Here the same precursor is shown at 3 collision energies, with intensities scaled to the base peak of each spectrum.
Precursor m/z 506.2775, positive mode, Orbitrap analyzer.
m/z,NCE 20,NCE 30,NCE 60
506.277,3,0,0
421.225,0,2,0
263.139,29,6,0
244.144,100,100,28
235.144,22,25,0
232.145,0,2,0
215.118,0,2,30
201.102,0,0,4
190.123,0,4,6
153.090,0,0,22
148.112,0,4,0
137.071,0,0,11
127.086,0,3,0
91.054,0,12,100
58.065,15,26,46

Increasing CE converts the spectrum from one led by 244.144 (C14H18N3O+) to one led by 91.054 (C7H7+).
Ion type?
[M+H]+
Product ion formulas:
263.139 C14H19N2O3+; 244.144 C14H18N3O+; 235.144 C13H19N2O2+; 215.118 C13H15N2O+; 153.090 C7H11N3O+; 137.071 C7H9N2O+; 91.054 C7H7+; 58.065 C3H8N+
Proposed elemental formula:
C28H35N5O4
Molecular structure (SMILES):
CN1N=C2CCN(C(=O)C(COCc3ccccc3)NC(=O)C(C)(C)N)CC2(Cc2ccccc2)C1=O
Molecule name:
Capromorelin
